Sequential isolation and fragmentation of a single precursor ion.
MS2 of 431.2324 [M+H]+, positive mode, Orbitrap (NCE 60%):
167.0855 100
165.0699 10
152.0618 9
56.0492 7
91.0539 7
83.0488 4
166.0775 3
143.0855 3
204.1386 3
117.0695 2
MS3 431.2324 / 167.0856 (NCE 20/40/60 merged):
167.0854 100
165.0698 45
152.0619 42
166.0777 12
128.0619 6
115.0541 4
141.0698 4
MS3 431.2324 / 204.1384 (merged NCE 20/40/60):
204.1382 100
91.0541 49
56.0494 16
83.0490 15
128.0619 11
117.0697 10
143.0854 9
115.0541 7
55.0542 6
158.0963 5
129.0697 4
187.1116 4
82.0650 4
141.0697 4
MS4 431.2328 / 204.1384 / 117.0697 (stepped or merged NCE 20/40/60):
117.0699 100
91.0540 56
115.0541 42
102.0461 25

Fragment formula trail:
C27H31N2O3+, minus C14H20N2O3 gives C13H11+
C27H31N2O3+, minus C14H13NO2 gives C13H18NO+, minus C4H9NO gives C9H9+
Question: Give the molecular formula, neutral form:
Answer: C27H30N2O3
Question: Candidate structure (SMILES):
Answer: O=C(NCC(O)(c1ccccc1)C1CCOCC1)NC(c1ccccc1)c1ccccc1
